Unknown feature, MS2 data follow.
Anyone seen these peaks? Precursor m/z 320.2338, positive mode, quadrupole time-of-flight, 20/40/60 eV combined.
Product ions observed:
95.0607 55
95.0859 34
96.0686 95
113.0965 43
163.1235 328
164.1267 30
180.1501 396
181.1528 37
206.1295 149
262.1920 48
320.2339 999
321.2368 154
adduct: [M+H]+
neutral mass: 319.2260
precursor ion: C18H30N3O2+
fragments: 262.1920 C15H24N3O+; 206.1295 C11H16N3O+; 180.1501 C10H18N3+; 163.1235 C10H15N2+; 113.0965 C7H13O+; 96.0686 C5H8N2+; 95.0859 C7H11+; 95.0607 C5H7N2+
formula: C18H29N3O2
rdbe: 6
groups: amide, piperidine, imidazole
name: 1-(2-ethyloxane-3-carbonyl)-4-[(1-methyl-1H-imidazol-2-yl)methyl]piperidine
smiles: C(C)C1OCCCC1C(=O)N1CCC(Cc2nccn2C)CC1
